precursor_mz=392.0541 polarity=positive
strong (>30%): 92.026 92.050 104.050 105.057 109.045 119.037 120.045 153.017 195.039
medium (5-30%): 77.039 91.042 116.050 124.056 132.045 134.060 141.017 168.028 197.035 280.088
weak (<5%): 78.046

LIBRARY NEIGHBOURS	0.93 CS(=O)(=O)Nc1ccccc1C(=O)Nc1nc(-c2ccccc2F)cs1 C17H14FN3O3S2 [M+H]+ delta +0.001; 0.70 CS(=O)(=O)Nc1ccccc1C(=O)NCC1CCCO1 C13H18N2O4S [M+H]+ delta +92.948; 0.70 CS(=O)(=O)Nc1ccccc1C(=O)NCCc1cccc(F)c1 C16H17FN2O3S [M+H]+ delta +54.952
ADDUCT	[M+H]+
NEUTRAL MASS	391.0461
FORMULA	C17H14FN3O3S2
SMILES	CS(=O)(=O)Nc1ccccc1C(=O)Nc1nc(-c2cccc(F)c2)cs1
INSTRUMENT	Bruker timsTOF Pro 2
COLLISION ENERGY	60 eV
CCS	185.8
